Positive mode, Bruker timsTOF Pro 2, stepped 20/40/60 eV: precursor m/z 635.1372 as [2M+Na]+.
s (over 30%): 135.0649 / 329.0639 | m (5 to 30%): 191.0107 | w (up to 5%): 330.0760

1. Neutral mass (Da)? 306.0744
2. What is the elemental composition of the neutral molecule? C11H11ClN8O
3. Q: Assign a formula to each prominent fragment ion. 329.0639 C11H11ClN8NaO+; 135.0649 C4H8N4Na+
4. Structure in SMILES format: Cn1cnnc1CNC(=O)Nc1nc2cc(Cl)ccn2n1
5. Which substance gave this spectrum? 1-{7-chloro-[1,2,4]triazolo[1,5-a]pyridin-2-yl}-3-[(4-methyl-4H-1,2,4-triazol-3-yl)methyl]urea
